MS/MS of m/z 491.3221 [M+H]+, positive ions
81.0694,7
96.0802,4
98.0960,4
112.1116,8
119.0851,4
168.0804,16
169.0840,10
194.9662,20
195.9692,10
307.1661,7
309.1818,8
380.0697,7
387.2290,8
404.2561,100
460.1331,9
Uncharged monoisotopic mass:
490.3169
Candidate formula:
C27H38N8O
What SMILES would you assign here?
NC1CCC(Nc2nc(Nc3ccc(CN4CCOCC4)cc3)c3ncn(C4CCCC4)c3n2)CC1
Compound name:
FLT3-IN-3
Instrument:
Orbitrap ID-X
Energy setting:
NCE 30
